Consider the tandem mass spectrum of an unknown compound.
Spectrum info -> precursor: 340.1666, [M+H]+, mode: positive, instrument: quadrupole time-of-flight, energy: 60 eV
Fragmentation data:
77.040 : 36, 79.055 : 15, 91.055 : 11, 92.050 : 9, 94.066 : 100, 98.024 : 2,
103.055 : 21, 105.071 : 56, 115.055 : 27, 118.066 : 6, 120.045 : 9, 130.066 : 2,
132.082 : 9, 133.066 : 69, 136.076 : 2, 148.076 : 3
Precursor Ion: C19H22N3O3+
Fragments: 133.066 C9H9O+; 105.071 C8H9+; 94.066 C6H8N+
Diagnostic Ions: 91.055 = benzyl/tropylium, 77.040 = phenyl
Formula: C19H21N3O3
Rdbe: 11
Groups: amide, alcohol, urea, benzene ring
Smiles: O=C(CCNC(=O)NC1c2ccccc2CC1O)Nc1ccccc1
